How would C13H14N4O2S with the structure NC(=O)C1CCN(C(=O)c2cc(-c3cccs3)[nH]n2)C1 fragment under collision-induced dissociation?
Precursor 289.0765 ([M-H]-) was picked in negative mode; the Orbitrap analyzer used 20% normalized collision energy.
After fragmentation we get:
Abundant: [289.0759 [C13H13N4O2S-]]
Less abundant: [149.0173 [C7H5N2S-]	192.0231 [C8H6N3OS-]]
